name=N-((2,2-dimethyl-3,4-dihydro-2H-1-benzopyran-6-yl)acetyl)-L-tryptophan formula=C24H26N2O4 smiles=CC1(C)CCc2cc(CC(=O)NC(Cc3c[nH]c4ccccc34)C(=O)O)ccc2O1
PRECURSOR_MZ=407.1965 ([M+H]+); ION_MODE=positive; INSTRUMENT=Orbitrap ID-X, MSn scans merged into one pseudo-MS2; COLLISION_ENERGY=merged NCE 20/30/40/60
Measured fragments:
"65.0385","120" C5H5+
"91.0541","471" C7H7+
"115.0542","271" C9H7+
"117.0572","132" C8H7N+
"118.0650","743" C8H8N+
"119.0490","160" C8H7O+
"130.0651","112" C9H8N+
"132.0807","164" C9H10N+
"133.0646","292" C9H9O+
"142.0651","79" C10H8N+
"143.0729","200" C10H9N+
"144.0807","168" C10H10N+
"146.0599","923" C9H8NO+
"157.1008","180" C12H13+
"159.0916","331" C10H11N2+
"170.0600","77" C11H8NO+
"175.1117","1000" C12H15O+
"188.0706","926" C11H10NO2+
"205.0974","835" C11H13N2O2+
"361.1915","81" C23H25N2O2+
